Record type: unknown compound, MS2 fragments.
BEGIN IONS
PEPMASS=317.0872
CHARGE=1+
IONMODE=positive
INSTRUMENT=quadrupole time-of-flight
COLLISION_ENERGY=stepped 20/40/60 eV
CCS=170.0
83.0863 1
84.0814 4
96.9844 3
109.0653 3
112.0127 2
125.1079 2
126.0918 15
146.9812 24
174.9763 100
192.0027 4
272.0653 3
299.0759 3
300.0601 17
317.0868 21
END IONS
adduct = [M+H]+
neutral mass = 316.0790
precursor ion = C14H16ClF2N2O2+
fragments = 300.0601 C14H13ClF2NO2+; 174.9763 C7H2ClF2O+; 146.9812 C6H2ClF2+; 126.0918 C7H12NO+; 84.0814 C5H10N+
neutral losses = H3N (ammonia) to 300.0601
diagnostic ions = 84.0814 = tetrahydropyridinium (piperidine type)
formula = C14H15ClF2N2O2
rdbe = 7
groups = amide, lactam, benzene ring, aryl fluoride, aryl chloride
smiles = C1(NC(=O)c2cc(F)c(Cl)cc2F)CCC(=O)NC1(C)C
